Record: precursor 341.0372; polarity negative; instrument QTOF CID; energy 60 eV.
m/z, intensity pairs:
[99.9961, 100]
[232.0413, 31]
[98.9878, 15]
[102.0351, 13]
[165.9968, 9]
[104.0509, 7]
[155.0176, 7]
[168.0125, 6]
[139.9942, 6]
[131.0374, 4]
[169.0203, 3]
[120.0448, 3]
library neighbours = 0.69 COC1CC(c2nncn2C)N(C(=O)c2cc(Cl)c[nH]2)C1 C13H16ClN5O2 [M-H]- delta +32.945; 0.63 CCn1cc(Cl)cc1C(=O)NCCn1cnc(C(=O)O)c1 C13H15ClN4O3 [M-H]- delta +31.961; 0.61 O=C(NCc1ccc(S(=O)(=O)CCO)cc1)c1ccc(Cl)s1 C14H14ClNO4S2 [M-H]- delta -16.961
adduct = [M-H]-
formula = C14H15ClN2O4S
fragments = 165.9968 C7H4NO2S-, 104.0509 C7H6N-, 102.0351 C7H4N-, 99.9961 C4H3ClN-, 98.9878 C4H2ClN-
smiles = O=C(NCc1ccc(S(=O)(=O)CCO)cc1)c1cc(Cl)c[nH]1
